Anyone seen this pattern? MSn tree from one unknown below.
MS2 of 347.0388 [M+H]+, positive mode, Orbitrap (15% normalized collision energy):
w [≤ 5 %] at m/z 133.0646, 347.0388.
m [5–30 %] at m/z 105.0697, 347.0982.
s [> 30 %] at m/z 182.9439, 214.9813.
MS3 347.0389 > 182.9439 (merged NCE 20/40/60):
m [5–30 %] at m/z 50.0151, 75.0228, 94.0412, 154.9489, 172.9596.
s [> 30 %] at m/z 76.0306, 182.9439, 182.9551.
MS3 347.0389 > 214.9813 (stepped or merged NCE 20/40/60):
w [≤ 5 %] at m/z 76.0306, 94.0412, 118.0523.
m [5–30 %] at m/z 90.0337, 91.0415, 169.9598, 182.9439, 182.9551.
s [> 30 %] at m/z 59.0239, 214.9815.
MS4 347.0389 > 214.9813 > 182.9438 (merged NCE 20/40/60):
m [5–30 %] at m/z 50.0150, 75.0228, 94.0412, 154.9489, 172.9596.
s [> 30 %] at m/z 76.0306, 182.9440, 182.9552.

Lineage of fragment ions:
C16H16BrN2O2+ -(C9H12N2O)-> C7H4BrO+
C16H16BrN2O2+ -(C9H8O)-> C7H8BrN2O+ -(H4N2)-> C7H4BrO+
FORMULA	C16H15BrN2O2
SMILES	c1cccc(CCC(=O)NNC(=O)c2ccccc2Br)c1
NAME	2-bromo-N'-(3-phenylpropanoyl)benzohydrazide
